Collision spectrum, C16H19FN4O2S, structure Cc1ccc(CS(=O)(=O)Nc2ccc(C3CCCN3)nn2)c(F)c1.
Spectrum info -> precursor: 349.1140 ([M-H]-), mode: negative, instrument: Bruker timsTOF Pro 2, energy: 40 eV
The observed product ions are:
High: 92.050 133.077 163.099 180.035
Mid: 63.962 94.041 131.063 158.027 281.141
Low: 77.038 91.030 106.069 137.008 265.142 349.112
CCS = 183.9
